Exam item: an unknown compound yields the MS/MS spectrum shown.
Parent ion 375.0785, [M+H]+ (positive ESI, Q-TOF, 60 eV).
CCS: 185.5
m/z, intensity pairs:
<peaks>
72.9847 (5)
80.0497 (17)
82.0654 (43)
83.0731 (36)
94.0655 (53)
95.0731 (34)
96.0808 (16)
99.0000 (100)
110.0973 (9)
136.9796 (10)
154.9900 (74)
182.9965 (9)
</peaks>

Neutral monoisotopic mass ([M+H]+): 375.0785 - 1.0073 = 374.0712 Da
Taking C15H19ClN2O5S from the 170 candidates at 10 ppm (+2.4 ppm error, RDBE 7).
Product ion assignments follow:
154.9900 C7H4ClO2+, loss of C8H16N2O3S
96.0808 C6H10N+, loss of C9H10ClNO5S
95.0731 C6H9N+, loss of C9H11ClNO5S
94.0655 C6H8N+, loss of C9H12ClNO5S
83.0731 C5H9N+, loss of C10H11ClNO5S
82.0654 C5H8N+, loss of C10H12ClNO5S
80.0497 C5H6N+, loss of C10H14ClNO5S
ID: C1CCN(S(=O)(=O)c2ccc(C(=O)O)c(Cl)c2)CCC1CC(N)=O  FORMULA: C15H19ClN2O5S
